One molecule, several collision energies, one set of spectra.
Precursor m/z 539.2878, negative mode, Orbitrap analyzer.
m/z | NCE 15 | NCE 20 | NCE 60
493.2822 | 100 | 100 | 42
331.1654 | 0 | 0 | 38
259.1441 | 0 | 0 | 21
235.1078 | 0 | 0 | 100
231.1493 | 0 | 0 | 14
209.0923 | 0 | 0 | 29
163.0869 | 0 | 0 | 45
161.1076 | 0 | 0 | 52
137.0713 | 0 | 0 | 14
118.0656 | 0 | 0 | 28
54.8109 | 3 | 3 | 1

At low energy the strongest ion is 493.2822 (C28H37N4O4-), but at high energy 235.1078 (C12H15N2O3-) outgrows it.
Precursor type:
[M+HCOO]-
Predicted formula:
C28H38N4O4
Give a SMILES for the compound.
CCOC(=O)c1c(C)[nH]c(C(=O)N2CCC(C(C)C(=O)N3CCN(c4ccccc4)CC3)CC2)c1C
